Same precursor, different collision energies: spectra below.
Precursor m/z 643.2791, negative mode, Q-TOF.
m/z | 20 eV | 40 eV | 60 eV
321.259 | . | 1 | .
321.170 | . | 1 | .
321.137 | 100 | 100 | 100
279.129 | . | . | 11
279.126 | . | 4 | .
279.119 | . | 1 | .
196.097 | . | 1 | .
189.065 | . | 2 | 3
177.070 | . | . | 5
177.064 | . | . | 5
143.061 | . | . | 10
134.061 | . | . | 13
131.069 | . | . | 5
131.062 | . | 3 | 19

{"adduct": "[2M-H]-", "fragments": "321.137 C18H17N4O2-, 134.061 C8H8NO-, 131.062 C8H7N2-", "formula": "C18H18N4O2", "smiles": "CC(=O)Nc1ccc(C(=O)NCCc2nc3ccccc3[nH]2)cc1", "name": "N-[2-(1H-1,3-benzodiazol-2-yl)ethyl]-4-acetamidobenzamide"}
